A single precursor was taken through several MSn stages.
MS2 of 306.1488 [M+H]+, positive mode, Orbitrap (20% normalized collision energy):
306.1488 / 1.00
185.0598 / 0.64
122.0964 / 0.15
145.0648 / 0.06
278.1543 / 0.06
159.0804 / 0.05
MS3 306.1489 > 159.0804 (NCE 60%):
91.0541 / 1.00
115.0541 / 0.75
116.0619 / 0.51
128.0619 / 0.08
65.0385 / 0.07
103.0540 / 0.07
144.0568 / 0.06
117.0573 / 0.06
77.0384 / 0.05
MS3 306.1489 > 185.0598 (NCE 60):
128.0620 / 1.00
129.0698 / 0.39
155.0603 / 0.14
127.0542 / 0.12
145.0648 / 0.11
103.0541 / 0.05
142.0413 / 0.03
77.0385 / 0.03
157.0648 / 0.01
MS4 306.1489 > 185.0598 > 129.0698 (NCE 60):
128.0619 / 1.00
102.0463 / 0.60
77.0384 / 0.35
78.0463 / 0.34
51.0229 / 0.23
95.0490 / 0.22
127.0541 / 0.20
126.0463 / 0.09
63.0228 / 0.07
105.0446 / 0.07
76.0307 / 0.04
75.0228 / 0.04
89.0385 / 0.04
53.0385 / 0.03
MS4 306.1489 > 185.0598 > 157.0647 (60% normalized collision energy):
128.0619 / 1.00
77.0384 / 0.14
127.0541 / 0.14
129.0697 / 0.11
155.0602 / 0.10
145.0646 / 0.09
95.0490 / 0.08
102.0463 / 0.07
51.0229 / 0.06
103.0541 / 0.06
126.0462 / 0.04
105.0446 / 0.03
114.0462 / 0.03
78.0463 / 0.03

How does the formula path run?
C20H20NO2+ -(C9H9NO)-> C11H11O+
C20H20NO2+ -(C8H11N)-> C12H9O2+ -(C2O2)-> C10H9+
C20H20NO2+ -(C8H11N)-> C12H9O2+ -(CO)-> C11H9O+
- Elemental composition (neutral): C20H19NO2
- Which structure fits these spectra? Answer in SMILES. Cc1ccc(C)c(NC(=O)C2=Cc3ccc(C)cc3OC=C2)c1
